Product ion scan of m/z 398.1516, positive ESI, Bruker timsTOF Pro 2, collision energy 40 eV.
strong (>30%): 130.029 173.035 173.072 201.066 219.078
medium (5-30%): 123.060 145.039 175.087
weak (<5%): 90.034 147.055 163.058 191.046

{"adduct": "[M+H]+", "neutral_mass": "397.1438", "precursor_ion": "C21H21FN3O4+", "fragments": "201.066 C11H9N2O2+, 191.046 C9H7N2O3+, 147.055 C8H7N2O+, 145.039 C8H5N2O+, 123.060 C8H8F+", "formula": "C21H20FN3O4", "rdbe": "13", "groups": "ester; amide; benzene ring; aryl fluoride", "name": "{[2-(4-fluorophenyl)ethyl]carbamoyl}methyl 3-ethyl-4-oxo-3,4-dihydrophthalazine-1-carboxylate", "smiles": "CCn1nc(C(=O)OCC(=O)NCCc2ccc(F)cc2)c2ccccc2c1=O"}
